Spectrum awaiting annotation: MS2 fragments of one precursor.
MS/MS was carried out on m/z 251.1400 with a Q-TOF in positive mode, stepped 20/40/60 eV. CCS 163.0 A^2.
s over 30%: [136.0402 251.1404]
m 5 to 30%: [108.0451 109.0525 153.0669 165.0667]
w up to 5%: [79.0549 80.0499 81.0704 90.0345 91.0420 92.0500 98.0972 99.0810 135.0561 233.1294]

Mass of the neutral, [M+H]+ basis: 251.1400 - 1.0073 = 250.1327 Da
Formula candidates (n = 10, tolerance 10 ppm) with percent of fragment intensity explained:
C13H18N2O3 +3.9 ppm, 100%
C11H20F2N2S +4.8 ppm, 7%
C11H15FN6 -6.0 ppm, 11%
C8H19ClN6O +7.3 ppm, 6%
C7H19N6O2P +8.0 ppm, 16%
On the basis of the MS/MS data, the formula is C13H18N2O3 (+3.9 ppm; 6 rings and double bonds).
Working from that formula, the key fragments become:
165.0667 C8H9N2O2+, loss of C5H10O
153.0669 C7H9N2O2+, loss of C6H10O
136.0402 C7H6NO2+, loss of C6H13NO
135.0561 C7H7N2O+, loss of C6H12O2
109.0525 C6H7NO+, loss of C7H12NO2
108.0451 C6H6NO+, loss of C7H13NO2
80.0499 C5H6N+, loss of C8H13NO3
Substructure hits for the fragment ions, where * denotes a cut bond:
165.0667 *CNC(=O)c1cc(C)nc(O)c1
153.0669 *NC(=O)c1cc(C)nc(O)c1
136.0402 *C(=O)c1cc(C)nc(O)c1
135.0561 *NC(=O)c1cc(*)nc(C)c1
Solution: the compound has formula C13H18N2O3 and SMILES Cc1cc(C(=O)NCC2CCCOC2)cc(O)n1.
